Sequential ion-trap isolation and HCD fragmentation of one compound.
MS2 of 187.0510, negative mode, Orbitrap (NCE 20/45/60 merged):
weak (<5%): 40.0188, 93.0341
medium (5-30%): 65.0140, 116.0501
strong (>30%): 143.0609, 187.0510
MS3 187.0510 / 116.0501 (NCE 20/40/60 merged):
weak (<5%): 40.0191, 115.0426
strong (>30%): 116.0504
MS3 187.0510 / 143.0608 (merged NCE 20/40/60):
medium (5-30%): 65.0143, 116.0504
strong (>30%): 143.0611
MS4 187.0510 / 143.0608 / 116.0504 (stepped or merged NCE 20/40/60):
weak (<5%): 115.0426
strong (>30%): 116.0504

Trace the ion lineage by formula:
C10H7N2O2-, minus CO2 gives C9H7N2-, minus CHN gives C8H6N-
What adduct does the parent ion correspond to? [M-H]-. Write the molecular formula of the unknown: C10H8N2O2. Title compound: 4-(1H-Imidazol-4-yl)benzoic Acid. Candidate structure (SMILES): O=C(O)c1ccc(-c2cnc[nH]2)cc1.
